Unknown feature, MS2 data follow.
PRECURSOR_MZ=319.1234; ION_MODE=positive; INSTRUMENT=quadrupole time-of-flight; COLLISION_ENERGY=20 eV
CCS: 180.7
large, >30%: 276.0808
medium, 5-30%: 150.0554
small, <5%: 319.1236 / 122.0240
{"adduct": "[M+H]+", "formula": "C15H18N4O2S", "smiles": "CCOc1ncccc1C(=O)Nc1nc2c(s1)CN(C)CC2"}
